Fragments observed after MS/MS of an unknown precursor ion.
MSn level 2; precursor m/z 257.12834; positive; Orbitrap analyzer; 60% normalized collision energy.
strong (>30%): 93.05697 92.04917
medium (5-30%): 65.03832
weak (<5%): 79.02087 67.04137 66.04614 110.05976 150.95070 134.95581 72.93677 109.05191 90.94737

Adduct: [M+H]+
Neutral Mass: 256.1212
Precursor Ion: C15H17N2O2+
Fragments: 93.05697 C6H7N+; 92.04917 C6H6N+; 65.03832 C5H5+
Formula: C15H16N2O2
Rdbe: 9
Groups: amide; benzene ring; pyridine
Smiles: c1ncccc1COc1cccc(NC(=O)CC)c1
